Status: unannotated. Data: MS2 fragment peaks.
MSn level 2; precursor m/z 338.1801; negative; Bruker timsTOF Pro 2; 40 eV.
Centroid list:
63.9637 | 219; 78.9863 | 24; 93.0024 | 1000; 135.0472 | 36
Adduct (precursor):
[M-H]-
Exact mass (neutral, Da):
339.1868
Parent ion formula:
C18H28NO3S-
Peak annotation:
135.0472 C5H11O2S-; 93.0024 C2H5O2S-; 63.9637 O2S-
What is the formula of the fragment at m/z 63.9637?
O2S-
Neutral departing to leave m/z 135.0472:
C13H17NO
Candidate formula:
C18H29NO3S
Double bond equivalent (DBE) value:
5
Structural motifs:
amide, sulfone, benzene ring
Best-matching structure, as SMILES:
CCCS(=O)(=O)C(C)C(=O)NCCc1ccc(C(C)(C)C)cc1
Which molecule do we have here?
N-[2-(4-tert-butylphenyl)ethyl]-2-(propane-1-sulfonyl)propanamide
